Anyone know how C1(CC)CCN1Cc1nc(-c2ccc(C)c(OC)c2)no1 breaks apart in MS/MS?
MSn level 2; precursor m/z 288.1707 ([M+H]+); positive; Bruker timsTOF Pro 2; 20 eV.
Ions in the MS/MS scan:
MZ: 69.071 int: 4 annotation: C5H9+ | MZ: 98.097 int: 100 annotation: C6H12N+ | MZ: 163.087 int: 4 annotation: C9H11N2O+ | MZ: 175.087 int: 13 annotation: C10H11N2O+ | MZ: 201.091 int: 2 | MZ: 204.114 int: 5 annotation: C11H14N3O+ | MZ: 217.085 int: 4 annotation: C11H11N3O2+ | MZ: 232.109 int: 13 annotation: C12H14N3O2+ | MZ: 288.171 int: 4 annotation: C16H22N3O2+
